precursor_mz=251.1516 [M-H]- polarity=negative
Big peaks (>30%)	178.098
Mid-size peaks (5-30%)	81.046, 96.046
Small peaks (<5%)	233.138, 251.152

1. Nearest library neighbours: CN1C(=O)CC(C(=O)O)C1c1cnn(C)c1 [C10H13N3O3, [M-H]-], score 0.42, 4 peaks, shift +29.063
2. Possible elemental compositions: C12H20N4O2 (+1.0 ppm), C10H25N2O3P (-5.6 ppm), C11H24O6 (+6.3 ppm); 6 CHNOPSFCl formulas within 10 ppm
3. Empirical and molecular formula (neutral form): C12H20N4O2
4. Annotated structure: CNC(=O)CC1(O)CCCN(Cc2cc[nH]n2)C1
5. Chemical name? 2-{3-hydroxy-1-[(1H-pyrazol-3-yl)methyl]piperidin-3-yl}-N-methylacetamide
6. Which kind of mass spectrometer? Bruker timsTOF Pro 2
7. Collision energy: 20 eV
8. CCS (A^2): 155.2
